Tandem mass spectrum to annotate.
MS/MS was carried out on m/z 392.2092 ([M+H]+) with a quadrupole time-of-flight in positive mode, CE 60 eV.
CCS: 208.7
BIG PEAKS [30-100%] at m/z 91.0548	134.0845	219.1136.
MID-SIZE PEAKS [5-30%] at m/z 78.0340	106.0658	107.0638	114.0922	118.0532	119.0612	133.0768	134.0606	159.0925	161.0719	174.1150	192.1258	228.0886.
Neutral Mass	391.2008
Formula	C22H25N5O2
Smiles	N(C(=O)c1ccc(N2CC(C)OC(C)C2)nc1)c1ccnn1Cc1ccccc1
